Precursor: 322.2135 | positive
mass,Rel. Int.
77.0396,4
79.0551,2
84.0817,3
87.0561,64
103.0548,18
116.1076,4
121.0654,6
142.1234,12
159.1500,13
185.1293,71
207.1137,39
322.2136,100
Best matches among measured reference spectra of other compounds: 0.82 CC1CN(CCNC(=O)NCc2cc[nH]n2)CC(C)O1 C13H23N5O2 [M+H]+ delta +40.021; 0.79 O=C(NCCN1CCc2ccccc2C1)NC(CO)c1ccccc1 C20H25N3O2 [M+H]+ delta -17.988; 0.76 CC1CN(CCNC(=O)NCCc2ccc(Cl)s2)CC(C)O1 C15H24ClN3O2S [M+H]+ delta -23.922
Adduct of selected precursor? [M+H]+
Candidate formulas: C17H27N3O3 (+3.1 ppm), C15H24FN7 (-4.7 ppm), C12H25F2N7O (-8.2 ppm); 15 CHNOPSFCl formulas within 10 ppm
What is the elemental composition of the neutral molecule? C17H27N3O3
Can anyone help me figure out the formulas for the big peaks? 207.1137 C11H15N2O2+; 185.1293 C9H17N2O2+; 159.1500 C8H19N2O+; 142.1234 C8H16NO+; 121.0654 C8H9O+; 103.0548 C8H7+; 87.0561 C3H7N2O+; 77.0396 C6H5+
Structure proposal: CC1(C)CN(CCNC(=O)NC(CO)c2ccccc2)CCO1
Any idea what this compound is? 3-[2-(2,2-dimethylmorpholin-4-yl)ethyl]-1-(2-hydroxy-1-phenylethyl)urea
MS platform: Bruker timsTOF Pro 2
CE: 20/40/60 eV combined
Collision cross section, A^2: 178.5
